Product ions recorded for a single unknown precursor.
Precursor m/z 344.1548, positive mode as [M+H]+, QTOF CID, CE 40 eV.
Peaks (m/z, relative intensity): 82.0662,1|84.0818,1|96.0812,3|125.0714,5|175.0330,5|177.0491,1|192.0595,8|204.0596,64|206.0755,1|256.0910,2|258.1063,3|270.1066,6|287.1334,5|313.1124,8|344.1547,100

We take [M+H]+, so the intact neutral weighs 344.1548 - 1.0073 = 343.1475 Da.
formula_candidates=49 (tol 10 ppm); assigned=C17H21N5OS; error=+2.5 ppm; rdbe=10
MS2 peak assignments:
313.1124 C16H17N4OS+, loss of methylamine (CH5N)
270.1066 C15H16N3S+, loss of C2H6N2O
204.0596 C10H10N3S+, loss of C7H12N2O
192.0595 C9H10N3S+, loss of C8H12N2O
125.0714 C6H9N2O+, loss of C11H13N3S
Assign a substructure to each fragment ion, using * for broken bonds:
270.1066 *CC1(*)CCN(c2cc(C)nc(-c3cccs3)n2)CC1
192.0595 *N(*)c1cc(C)nc(-c2cccs2)n1
The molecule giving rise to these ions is Cc1cc(N2CCC3(CC2)CNC(=O)N3C)nc(-c2cccs2)n1 (C17H21N5OS).
